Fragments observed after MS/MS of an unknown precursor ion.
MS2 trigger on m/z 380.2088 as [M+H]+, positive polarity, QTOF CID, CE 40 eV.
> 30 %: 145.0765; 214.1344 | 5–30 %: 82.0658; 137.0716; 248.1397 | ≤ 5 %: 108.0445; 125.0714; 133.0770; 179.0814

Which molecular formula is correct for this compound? C21H25N5O2
How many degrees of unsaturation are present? 12
What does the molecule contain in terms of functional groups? amide; tertiary amine; benzene ring; pyridine; pyrrolidine; imidazole
Can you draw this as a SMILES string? CC(=O)NCc1cc(OC2CCN(Cc3nc4ccccc4n3C)C2)ccn1
Annotated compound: N-{[4-({1-[(1-methyl-1H-1,3-benzodiazol-2-yl)methyl]pyrrolidin-3-yl}oxy)pyridin-2-yl]methyl}acetamide
